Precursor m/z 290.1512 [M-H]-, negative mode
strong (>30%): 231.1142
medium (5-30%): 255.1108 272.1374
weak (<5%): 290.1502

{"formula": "C15H21N3O3", "smiles": "NC(=O)CC1(O)CCCN(C(=O)c2[nH]ccc2C2CC2)C1", "instrument": "Bruker timsTOF Pro 2", "collision_energy": "20 eV", "ccs": "178.4"}
